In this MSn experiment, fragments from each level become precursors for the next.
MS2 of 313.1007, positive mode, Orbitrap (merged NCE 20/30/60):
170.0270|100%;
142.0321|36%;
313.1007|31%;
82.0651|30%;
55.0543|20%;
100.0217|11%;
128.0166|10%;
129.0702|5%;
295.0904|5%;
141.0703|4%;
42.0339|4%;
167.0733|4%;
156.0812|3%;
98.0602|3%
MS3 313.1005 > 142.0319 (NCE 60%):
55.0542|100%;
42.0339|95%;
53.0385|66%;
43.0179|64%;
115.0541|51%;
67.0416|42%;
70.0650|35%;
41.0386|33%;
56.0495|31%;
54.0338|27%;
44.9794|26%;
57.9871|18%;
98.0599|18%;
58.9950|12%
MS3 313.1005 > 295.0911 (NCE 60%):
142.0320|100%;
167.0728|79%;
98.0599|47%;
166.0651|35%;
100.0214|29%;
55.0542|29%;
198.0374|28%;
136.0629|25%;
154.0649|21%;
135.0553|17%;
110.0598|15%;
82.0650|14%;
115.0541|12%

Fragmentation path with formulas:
C17H17N2O2S+ -(C11H9NO)-> C6H8NOS+
C17H17N2O2S+ -(H2O)-> C17H15N2OS+
1. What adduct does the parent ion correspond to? [M+H]+
2. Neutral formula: C17H16N2O2S
3. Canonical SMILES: Cc1nc(SCC(=O)Nc2cccc3ccccc23)oc1C
